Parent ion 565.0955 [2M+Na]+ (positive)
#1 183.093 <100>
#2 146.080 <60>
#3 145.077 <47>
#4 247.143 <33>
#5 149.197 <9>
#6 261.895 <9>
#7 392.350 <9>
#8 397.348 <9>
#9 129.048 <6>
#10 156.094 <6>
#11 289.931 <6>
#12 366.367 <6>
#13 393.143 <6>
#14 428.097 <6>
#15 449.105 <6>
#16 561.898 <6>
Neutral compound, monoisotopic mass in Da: 271.0528
Top-ranked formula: C12H9N5OS
Structure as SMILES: N#Cc1c(NC(=O)c2ccncc2)nc2n1CCS2
What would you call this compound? N-{5-cyano-2H,3H-imidazo[2,1-b][1,3]thiazol-6-yl}pyridine-4-carboxamide
Instrument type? Bruker timsTOF Pro 2
Energy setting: 60 eV
Collision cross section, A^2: 225.8
